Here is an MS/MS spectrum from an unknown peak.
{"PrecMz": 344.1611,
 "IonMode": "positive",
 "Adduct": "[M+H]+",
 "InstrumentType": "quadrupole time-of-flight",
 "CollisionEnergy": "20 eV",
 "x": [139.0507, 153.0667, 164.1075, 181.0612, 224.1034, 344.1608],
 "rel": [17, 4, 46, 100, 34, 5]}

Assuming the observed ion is [M+H]+, M is 344.1611 - 1.0073 = 343.1538 Da.
There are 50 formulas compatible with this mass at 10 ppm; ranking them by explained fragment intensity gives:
C11H21N9O2S -0.2 ppm, 100%
C15H22FN3O5 -1.5 ppm, 100%
C18H21N3O4 +1.8 ppm, 100%
C16H26NO5P -3.0 ppm, 100%
Result: C18H21N3O4 (+1.8 ppm, RDBE 10). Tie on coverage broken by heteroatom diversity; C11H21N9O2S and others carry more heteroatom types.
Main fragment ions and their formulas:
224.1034 C10H14N3O3+, loss of C8H8O
181.0612 C8H9N2O3+, loss of C10H13NO
164.1075 C10H14NO+, loss of C8H8N2O3
153.0667 C7H9N2O2+, loss of C11H13NO2
139.0507 C6H7N2O2+, loss of C12H15NO2
Fragment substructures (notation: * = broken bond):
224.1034 *CCN(*)C(=O)CCc1c(C)[nH]c(=O)[nH]c1=O
181.0612 *C(=O)CCc1c(C)[nH]c(=O)[nH]c1=O
164.1075 *N1CCOCC1c1ccccc1
153.0667 *CCc1c(C)[nH]c(=O)[nH]c1=O
Record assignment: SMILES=c1(C2COCCN2C(=O)CCc2c(C)[nH]c(=O)[nH]c2=O)ccccc1; formula=C18H21N3O4
